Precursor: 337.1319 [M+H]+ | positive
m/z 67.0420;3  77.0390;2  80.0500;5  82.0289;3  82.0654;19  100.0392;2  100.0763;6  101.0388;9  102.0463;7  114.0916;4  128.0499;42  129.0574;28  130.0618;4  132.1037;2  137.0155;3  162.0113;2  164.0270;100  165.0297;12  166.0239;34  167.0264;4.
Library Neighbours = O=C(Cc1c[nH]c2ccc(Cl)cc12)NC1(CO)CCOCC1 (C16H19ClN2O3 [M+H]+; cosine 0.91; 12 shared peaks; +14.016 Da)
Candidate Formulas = C17H21ClN2O3 (+1.6 ppm), C16H21N2O4P (+2.2 ppm), C12H21ClF4N2O2 (+5.5 ppm), C14H21FO8 (+7.7 ppm), C14H25ClN2O3S (-8.4 ppm); 66 CHNOPSFCl formulas within 10 ppm
Formula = C17H21ClN2O3
Smiles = COC1CC(CO)N(C(=O)CCn2ccc3cc(Cl)ccc32)C1
Instrument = Bruker timsTOF Pro 2
Collision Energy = 60 eV
Ccs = 170.5
